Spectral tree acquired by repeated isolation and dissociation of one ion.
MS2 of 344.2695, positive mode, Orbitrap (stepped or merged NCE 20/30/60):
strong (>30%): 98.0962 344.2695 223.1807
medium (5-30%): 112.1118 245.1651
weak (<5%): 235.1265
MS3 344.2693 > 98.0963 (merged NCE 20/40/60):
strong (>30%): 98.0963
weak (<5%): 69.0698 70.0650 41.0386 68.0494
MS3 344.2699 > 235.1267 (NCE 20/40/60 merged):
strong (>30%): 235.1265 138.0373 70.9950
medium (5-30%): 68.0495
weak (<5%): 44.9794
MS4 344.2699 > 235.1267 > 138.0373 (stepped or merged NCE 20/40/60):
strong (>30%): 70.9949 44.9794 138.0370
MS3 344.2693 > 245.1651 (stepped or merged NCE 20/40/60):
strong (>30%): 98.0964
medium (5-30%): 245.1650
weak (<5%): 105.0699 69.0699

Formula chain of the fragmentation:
C21H34N3O+ -(C15H22N2O)-> C6H12N+
C21H34N3O+ -(C6H13N)-> C15H21N2O+
Adduct	[M+H]+
Formula	C21H33N3O
Smiles	c1ccc(NC(=O)N2CCC(CN3CCCC(C)C3)CC2)c(C)c1C
